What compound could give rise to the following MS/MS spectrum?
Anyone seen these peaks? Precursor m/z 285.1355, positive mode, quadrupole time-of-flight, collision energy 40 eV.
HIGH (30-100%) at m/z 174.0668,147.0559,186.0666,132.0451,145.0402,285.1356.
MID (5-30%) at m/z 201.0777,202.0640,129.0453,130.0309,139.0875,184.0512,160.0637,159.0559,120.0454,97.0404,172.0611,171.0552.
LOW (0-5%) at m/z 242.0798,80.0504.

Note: [M+H]+ assumed; M = 285.1355 - 1.0073 = 284.1282 Da.
Exam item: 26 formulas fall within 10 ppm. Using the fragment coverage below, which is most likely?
C7H18ClFN8O +2.1 ppm, 86%
C15H16N4O2 +3.2 ppm, 91%
C10H17ClN8 +6.2 ppm, 84%
C8H13FN10O +8.6 ppm, 91%
Result: C15H16N4O2 (+3.2 ppm, RDBE 10). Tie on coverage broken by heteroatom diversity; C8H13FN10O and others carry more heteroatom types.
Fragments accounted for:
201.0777 C10H9N4O+, loss of C5H8O
160.0637 C9H8N2O+, loss of C6H9N2O
159.0559 C9H7N2O+, loss of C6H10N2O
147.0559 C8H7N2O+, loss of C7H10N2O
145.0402 C8H5N2O+, loss of C7H12N2O
139.0875 C7H11N2O+, loss of C8H6N2O
130.0309 C8H4NO+, loss of C7H13N3O
129.0453 C8H5N2+, loss of C7H12N2O2
120.0454 C7H6NO+, loss of C8H11N3O
Fragment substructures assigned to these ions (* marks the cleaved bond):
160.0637 *Cn1cnc2ccccc2c1=O
159.0559 *Cn1cnc2ccccc2c1=O
147.0559 *n1cnc2ccccc2c1=O
145.0402 *n1cnc2ccccc2c1=O
What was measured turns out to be CCCCc1nc(Cn2cnc3ccccc3c2=O)no1, i.e. C15H16N4O2.
